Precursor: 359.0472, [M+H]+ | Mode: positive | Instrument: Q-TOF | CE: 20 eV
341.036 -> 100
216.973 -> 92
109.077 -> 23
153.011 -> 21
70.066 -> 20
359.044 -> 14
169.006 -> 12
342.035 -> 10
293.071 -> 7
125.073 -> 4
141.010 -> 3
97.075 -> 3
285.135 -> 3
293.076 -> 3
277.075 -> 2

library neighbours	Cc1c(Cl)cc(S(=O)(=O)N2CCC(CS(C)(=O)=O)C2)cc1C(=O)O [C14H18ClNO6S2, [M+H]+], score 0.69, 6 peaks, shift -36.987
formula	C14H15ClN2O5S
fragments	341.036 C14H14ClN2O4S+; 216.973 C8H6ClO3S+; 109.077 C6H9N2+
rdbe	8
smiles	Cc1c(C(=O)O)cc(Cl)cc1S(=O)(=O)N1CC(=O)N(C2CC2)C1
name	5-chloro-3-[(3-cyclopropyl-4-oxoimidazolidin-1-yl)sulfonyl]-2-methylbenzoic acid
